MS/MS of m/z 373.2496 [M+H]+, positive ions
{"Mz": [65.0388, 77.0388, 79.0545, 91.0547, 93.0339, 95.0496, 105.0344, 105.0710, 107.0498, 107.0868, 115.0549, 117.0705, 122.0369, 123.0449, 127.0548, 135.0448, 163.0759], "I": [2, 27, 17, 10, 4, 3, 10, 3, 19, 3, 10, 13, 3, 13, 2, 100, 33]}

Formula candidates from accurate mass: C17H35F3N2OS (+0.3 ppm), C22H32N2O3 (+2.8 ppm), C16H34F2N2O5 (-3.4 ppm), C22H32F4 (-4.5 ppm); 29 CHNOPSFCl formulas within 10 ppm. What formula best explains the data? C22H32N2O3. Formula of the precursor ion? C22H33N2O3+. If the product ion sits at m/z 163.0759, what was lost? C12H22N2O. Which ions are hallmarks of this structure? 91.0547 = benzyl/tropylium; 77.0388 = phenyl. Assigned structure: O=C(C1CCCCC1)N1CCC(NCc2cccc3c2OCCCO3)CC1. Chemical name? 1-cyclohexanecarbonyl-N-[(3,4-dihydro-2H-1,5-benzodioxepin-6-yl)methyl]piperidin-4-amine. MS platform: Bruker timsTOF Pro 2. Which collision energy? 60 eV. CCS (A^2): 193.9.
